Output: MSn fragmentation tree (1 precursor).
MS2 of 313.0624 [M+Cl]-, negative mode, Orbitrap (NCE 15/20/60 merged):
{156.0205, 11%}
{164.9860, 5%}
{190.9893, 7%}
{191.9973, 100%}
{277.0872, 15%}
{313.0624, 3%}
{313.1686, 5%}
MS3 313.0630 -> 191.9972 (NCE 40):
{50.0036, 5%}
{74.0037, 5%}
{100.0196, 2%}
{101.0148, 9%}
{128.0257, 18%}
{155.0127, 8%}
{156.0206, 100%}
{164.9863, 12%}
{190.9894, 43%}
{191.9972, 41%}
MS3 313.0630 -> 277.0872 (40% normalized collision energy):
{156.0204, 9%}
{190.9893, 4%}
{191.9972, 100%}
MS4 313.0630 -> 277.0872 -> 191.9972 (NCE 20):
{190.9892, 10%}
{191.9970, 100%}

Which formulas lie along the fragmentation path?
C13H15Cl2N4O- -(C5H12ClN)-> C8H3ClN3O-
C13H15Cl2N4O- -(ClH)-> C13H14ClN4O- -(C5H11N)-> C8H3ClN3O-
FORMULA: C13H15ClN4O
SMILES: CN(CC1CC1)C(=O)Nc1ccc(Cl)c2cn[nH]c12
